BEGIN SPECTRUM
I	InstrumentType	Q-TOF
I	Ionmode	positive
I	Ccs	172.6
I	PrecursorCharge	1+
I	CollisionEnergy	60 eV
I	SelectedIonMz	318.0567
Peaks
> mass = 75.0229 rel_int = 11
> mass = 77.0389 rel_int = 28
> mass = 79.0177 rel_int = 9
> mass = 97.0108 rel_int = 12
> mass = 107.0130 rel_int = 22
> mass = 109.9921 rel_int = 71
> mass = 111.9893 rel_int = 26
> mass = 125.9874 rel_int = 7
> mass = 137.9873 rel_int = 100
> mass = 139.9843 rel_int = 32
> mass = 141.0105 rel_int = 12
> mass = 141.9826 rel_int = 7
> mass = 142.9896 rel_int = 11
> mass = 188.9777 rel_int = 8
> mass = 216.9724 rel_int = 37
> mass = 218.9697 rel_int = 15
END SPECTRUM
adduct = [M+H]+
neutral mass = 317.0489
diagnostic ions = 77.0389 = phenyl
formula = C13H16ClNO4S
groups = amide, sulfone, benzene ring, aryl chloride
smiles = C1(CNC(=O)c2cc(S(C)(=O)=O)ccc2Cl)CCCO1
